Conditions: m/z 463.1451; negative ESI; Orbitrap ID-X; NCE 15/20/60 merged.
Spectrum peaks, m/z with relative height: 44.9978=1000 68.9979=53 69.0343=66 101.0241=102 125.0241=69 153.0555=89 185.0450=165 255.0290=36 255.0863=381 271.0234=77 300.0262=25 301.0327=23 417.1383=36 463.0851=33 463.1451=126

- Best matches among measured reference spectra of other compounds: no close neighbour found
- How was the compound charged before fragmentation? [M+HCOO]-
- exact_mass_neutral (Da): 418.1475
- Formula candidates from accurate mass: C17H27ClF4N2OS (+0.1 ppm), C14H24FN8O2PS (+1.1 ppm), C18H26O11 (-1.5 ppm), C15H27FO12 (-4.2 ppm), C19H22N4O7 (-4.7 ppm); 92 CHNOPSFCl formulas within 5 ppm
- Which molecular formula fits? C18H26O11
- Major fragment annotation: 255.0863 C12H15O6-; 185.0450 C8H9O5-; 153.0555 C8H9O3-; 125.0241 C6H5O3-; 101.0241 C4H5O3-; 69.0343 C4H5O-; 68.9979 C3HO2-; 44.9978 CHO2-
- Assign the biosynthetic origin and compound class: Terpenoids > Monoterpenoids > Secoiridoid monoterpenoids
- Canonical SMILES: CC=C1C(OC2OC(CO)C(O)C(O)C2O)OC=C(C(=O)OC)C1CC(=O)OC
- Compound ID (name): oleoside dimethyl ester
- Detected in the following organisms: Fraxinus excelsior, Ligustrum lucidum, Olea europaea, Jasminum polyanthum, among others
